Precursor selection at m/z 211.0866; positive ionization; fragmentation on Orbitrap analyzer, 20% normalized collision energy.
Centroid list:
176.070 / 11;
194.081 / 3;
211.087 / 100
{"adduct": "[M+H-H2O]+", "neutral_mass": "228.0899", "candidate_formulas": "C13H12N2O2 (0.0 ppm), C8H13ClN6 (+3.8 ppm), C8H15F3N2S (-4.0 ppm), C7H18Cl2N4 (-4.2 ppm); 8 CHNOPSFCl formulas within 5 ppm", "formula": "C13H12N2O2", "rdbe": "9"}
